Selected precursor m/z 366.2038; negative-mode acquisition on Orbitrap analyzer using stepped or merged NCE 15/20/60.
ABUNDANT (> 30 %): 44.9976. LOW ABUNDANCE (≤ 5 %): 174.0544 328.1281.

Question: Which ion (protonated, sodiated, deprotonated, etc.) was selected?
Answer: [M+HCOO]-
Question: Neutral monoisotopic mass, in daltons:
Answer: 321.2052
Question: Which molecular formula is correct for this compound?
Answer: C17H27N3O3
Question: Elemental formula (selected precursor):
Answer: C18H28N3O5-
Question: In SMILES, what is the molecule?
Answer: O=C(NCC(c1ccco1)N1CCOCC1)NC1CCCCC1
